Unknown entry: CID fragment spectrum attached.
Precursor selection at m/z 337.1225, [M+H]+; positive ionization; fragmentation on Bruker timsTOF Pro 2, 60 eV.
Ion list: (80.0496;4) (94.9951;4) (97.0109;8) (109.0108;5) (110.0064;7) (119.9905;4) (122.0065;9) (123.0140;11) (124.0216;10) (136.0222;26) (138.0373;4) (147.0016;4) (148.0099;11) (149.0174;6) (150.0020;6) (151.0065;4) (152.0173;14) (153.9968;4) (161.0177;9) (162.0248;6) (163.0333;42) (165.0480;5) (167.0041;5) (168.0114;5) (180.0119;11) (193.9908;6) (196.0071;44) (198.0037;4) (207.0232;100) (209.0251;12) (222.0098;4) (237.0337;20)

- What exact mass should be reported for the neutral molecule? 336.1144
- Give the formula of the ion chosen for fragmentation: C16H21N2O4S+
- Major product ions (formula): 237.0337 C10H9N2O3S+; 207.0232 C9H7N2O2S+; 163.0333 C8H7N2S+
- What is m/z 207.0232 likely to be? C9H7N2O2S+
- Loss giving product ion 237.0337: C6H12O
- Proposed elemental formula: C16H20N2O4S
- RDBE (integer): 8
- What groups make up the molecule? ester; methoxy; thiophene; pyrimidine
- Name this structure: cyclopentyl 4-methoxy-2-(methoxymethyl)-5-methylthieno[2,3-d]pyrimidine-6-carboxylate
- Structure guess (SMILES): COCc1nc(OC)c2c(C)c(C(=O)OC3CCCC3)sc2n1
